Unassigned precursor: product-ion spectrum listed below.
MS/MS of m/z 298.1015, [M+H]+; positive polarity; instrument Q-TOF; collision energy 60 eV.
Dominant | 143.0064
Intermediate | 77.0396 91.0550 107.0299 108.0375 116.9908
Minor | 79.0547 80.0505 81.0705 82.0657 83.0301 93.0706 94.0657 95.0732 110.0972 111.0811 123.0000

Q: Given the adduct [M+H]+, what is the neutral mass? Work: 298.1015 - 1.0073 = 297.0942 Da.
36 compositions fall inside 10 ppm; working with C15H17ClFNO2 (+3.5 ppm; RDBE 7).
Fragment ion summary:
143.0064 C7H5ClF+, loss of C8H13NO2
111.0811 C7H11O+, loss of C8H7ClFNO
108.0375 C7H5F+, loss of C8H13ClNO2
107.0299 C7H4F+, loss of C8H14ClNO2
81.0705 C6H9+, loss of C9H9ClFNO2
79.0547 C6H7+, loss of C9H11ClFNO2
Fragment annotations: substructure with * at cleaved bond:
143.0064 *Cc1cccc(Cl)c1F
111.0811 *C1CC12CCOCC2
108.0375 *Cc1cccc(*)c1F
107.0299 *Cc1cccc(*)c1F
Hence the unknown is C12(CCOCC1)CC2NC(=O)Cc1cccc(Cl)c1F, corresponding to C15H17ClFNO2.
